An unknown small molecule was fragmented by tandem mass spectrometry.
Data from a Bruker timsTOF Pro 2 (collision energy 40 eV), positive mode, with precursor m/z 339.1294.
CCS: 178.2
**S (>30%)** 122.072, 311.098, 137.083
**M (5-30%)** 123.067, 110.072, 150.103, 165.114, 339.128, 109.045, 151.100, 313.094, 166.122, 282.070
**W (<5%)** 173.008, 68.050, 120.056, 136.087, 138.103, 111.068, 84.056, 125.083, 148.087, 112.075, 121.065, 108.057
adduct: [M+H]+
neutral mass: 338.1213
precursor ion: C15H20FN4O2S+
neutral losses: C2H4 (ethylene) to 311.098
formula: C15H19FN4O2S
rdbe: 8
groups: sulfonamide, benzene ring, aryl fluoride
smiles: Cc1c(F)cccc1S(=O)(=O)NCc1nnc(C2CCC2)n1C
